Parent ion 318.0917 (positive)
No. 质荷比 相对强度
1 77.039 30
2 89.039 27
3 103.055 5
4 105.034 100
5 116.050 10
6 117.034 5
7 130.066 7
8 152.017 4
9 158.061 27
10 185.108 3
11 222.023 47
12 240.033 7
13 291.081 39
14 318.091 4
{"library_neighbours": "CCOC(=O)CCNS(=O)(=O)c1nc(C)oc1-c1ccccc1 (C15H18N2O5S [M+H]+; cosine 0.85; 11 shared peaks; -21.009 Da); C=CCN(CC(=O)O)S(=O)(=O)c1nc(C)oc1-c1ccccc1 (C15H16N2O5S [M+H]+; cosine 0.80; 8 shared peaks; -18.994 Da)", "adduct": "[M+H]+", "candidate_formulas": "C15H13ClFN5 (+0.2 ppm), C15H15N3O3S (+3.2 ppm), C10H21FNO5PS (-5.6 ppm), C8H15F3N5O3P (-6.4 ppm), C10H13F2N7OS (-8.2 ppm); 60 CHNOPSFCl formulas within 10 ppm", "formula": "C15H15N3O3S", "fragments": "291.081 C14H15N2O3S+, 222.023 C10H8NO3S+, 158.061 C10H8NO+, 130.066 C9H8N+, 116.050 C8H6N+, 77.039 C6H5+", "smiles": "Cc1nc(S(=O)(=O)N(CC#N)C2CC2)c(-c2ccccc2)o1", "instrument": "Bruker timsTOF Pro 2", "collision_energy": "stepped 20/40/60 eV", "ccs": "163.9"}
